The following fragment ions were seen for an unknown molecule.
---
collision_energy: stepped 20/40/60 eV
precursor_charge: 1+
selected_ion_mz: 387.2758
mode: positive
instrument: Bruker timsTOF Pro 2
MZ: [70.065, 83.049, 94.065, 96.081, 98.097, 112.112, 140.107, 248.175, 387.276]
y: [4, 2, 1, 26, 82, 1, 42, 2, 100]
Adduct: [M+H]+
What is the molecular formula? C22H34N4O2
Output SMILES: Cc1ccc(NC(=O)CC2CCN(C)CC2)cc1NC(=O)CN1CCCCC1
